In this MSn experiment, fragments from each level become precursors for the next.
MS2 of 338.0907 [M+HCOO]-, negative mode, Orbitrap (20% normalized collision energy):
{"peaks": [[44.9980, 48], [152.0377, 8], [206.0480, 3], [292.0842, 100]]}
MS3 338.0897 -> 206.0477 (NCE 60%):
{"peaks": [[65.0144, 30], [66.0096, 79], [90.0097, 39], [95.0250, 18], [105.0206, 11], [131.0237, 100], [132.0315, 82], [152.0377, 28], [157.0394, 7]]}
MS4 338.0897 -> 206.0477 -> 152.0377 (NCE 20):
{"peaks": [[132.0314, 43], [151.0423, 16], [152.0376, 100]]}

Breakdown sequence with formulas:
C13H13FN5O5- -(C2H9FO5)-> C11H4N5-
1. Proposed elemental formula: C12H12FN5O3
2. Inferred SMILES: C#CC1(CO)OC(n2cnc3c(N)nc(F)nc32)CC1O
3. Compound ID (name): Islatravir
